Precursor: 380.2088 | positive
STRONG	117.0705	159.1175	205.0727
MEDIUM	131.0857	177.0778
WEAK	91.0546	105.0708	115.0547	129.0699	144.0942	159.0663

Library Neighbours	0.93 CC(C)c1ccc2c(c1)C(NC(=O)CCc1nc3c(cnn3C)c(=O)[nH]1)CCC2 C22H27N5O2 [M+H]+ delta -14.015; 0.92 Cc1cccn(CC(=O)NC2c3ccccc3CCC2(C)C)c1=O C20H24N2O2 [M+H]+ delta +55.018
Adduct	[M+H]+
Candidate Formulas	C21H25N5O2 (+1.8 ppm), C18H29ClF3N3 (+3.5 ppm), C14H30N5O5P (+8.1 ppm); 42 CHNOPSFCl formulas within 10 ppm
Formula	C21H25N5O2
Fragments	205.0727 C9H9N4O2+; 177.0778 C8H9N4O+; 159.1175 C12H15+; 131.0857 C10H11+; 117.0705 C9H9+
Groups	amide, benzene ring, pyrazole, pyrimidine
Smiles	Cn1ncc2c(=O)[nH]c(CCC(=O)NC3CCC(C)(C)c4ccccc43)nc21
Instrument	Bruker timsTOF Pro 2
Collision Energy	40 eV
Ccs	200.6
